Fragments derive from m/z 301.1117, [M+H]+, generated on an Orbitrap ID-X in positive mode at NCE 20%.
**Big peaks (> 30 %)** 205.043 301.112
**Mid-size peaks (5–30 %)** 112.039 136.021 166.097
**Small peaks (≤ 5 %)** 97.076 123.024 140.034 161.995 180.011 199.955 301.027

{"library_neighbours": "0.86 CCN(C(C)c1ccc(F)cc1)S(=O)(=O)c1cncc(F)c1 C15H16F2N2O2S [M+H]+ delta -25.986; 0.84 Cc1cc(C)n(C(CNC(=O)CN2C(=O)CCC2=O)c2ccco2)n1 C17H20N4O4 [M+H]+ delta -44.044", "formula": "C15H16N4OS", "smiles": "Cc1cc(C)n(CCNC(=O)c2nc3ccccc3s2)n1"}
